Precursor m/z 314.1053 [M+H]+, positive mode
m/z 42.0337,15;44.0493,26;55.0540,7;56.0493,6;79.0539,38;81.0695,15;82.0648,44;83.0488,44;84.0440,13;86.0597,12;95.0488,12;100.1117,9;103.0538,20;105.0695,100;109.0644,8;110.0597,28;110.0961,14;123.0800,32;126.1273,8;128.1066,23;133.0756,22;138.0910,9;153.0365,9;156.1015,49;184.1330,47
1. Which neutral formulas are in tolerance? C14H19NO5S (-1.2 ppm), C10H15F4N5S (-1.3 ppm), C9H20ClN5O3S (+1.6 ppm), C12H13F2N5O3 (-2.0 ppm), C13H17FN3O3P (-3.6 ppm); 21 CHNOPSFCl formulas within 5 ppm
2. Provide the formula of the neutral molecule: C14H19NO5S
3. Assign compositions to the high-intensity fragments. 110.0597 C6H8NO+; 105.0695 C8H9+; 103.0538 C8H7+; 84.0440 C4H6NO+; 83.0488 C5H7O+; 82.0648 C5H8N+; 44.0493 C2H6N+; 42.0337 C2H4N+
4. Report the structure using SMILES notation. Cc1ccc(S(=O)(=O)N2CCOC(CC(=O)O)C2)cc1C
5. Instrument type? Orbitrap ID-X
6. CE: NCE 60
